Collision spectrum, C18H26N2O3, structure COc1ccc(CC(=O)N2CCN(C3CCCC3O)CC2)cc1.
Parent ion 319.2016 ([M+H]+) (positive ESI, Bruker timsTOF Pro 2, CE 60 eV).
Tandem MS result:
67.0544	4	C5H7+
77.0388	15	C6H5+
78.0466	12	C6H6+
85.0760	3	C4H9N2+
87.0919	11	C4H11N2+
91.0545	14	C7H7+
106.0418	3	C7H6O+
110.0966	3	C7H12N+
121.0651	100	C8H9O+
125.1079	2	C7H13N2+
153.1393	3	C9H17N2+
171.1490	3	C9H19N2O+
